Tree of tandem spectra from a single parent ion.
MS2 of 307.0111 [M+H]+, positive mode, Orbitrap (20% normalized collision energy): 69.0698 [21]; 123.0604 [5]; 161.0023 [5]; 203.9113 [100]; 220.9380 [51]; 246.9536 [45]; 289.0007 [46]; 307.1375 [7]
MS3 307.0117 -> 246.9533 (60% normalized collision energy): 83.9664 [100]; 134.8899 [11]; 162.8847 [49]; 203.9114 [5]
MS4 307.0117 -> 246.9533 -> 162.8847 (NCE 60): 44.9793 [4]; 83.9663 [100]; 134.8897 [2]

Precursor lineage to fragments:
C10H16BrN2O2S+ -(C3H8O)-> C7H8BrN2OS+
FORMULA	C10H15BrN2O2S
SMILES	Cc1nsc(Br)c1C(=O)NC(C)CC(C)O
